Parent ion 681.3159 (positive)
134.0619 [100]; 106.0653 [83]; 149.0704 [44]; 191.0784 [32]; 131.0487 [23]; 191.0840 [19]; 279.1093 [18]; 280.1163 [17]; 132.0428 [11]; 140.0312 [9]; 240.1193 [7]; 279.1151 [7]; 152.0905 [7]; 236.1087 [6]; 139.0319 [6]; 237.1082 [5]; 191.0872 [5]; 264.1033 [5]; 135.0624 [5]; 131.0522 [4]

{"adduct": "[2M+H]+", "neutral_mass": "340.1535", "formula": "C18H20N4O3", "fragments": "149.0704 C8H9N2O+, 134.0619 C8H8NO+, 132.0428 C8H6NO+, 131.0487 C9H7O+, 106.0653 C7H8N+", "groups": "amide; urea; benzene ring", "smiles": "NC(=O)NC(CC(=O)NC(C(N)=O)c1ccccc1)c1ccccc1", "instrument": "Bruker timsTOF Pro 2", "collision_energy": "60 eV", "ccs": "258.5"}
